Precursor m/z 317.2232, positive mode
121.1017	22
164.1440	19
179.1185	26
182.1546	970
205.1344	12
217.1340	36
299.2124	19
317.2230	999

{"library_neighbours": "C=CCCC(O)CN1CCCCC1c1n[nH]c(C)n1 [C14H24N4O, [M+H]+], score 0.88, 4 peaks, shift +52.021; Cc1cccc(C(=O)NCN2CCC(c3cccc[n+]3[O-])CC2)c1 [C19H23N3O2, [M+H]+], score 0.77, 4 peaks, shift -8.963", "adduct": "[M+H]+", "candidate_formulas": "C19H28N2O2 (+2.7 ppm), C18H33ClO2 (-3.1 ppm), C14H29ClN6 (+5.4 ppm), C16H32N2O2S (-8.0 ppm), C16H29F5 (-9.5 ppm); 12 CHNOPSFCl formulas within 10 ppm", "formula": "C19H28N2O2", "smiles": "Cc1ccc(NC(=O)CN(C)CC2CCC3(CCCC3)O2)cc1", "instrument": "Bruker timsTOF Pro 2", "collision_energy": "20 eV"}
